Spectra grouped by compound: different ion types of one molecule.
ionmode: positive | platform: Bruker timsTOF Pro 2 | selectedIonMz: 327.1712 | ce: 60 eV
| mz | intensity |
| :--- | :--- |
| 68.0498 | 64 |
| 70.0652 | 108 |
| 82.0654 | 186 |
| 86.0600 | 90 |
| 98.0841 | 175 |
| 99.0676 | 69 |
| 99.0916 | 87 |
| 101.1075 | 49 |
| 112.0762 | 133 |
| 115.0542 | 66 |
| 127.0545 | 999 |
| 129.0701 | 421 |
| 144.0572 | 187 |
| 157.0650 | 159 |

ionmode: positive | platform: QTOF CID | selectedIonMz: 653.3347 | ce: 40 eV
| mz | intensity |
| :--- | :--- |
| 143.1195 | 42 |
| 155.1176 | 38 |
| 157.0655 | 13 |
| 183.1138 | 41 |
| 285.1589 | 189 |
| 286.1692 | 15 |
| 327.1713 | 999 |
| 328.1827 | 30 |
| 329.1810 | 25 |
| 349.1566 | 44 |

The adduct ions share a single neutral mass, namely 326.1639 from 327.1712 as [M+H]+; 326.1637 from 653.3347 as [2M+H]+.
{"formula": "C19H22N2O3", "fragments": "from the [M+H]+ precursor, 144.0572 C10H8O+, 129.0701 C10H9+, 127.0545 C10H7+, 98.0841 C5H10N2+, 82.0654 C5H8N+", "smiles": "CC(=O)N1CCCN(C(=O)COc2ccc3ccccc3c2)CC1"}
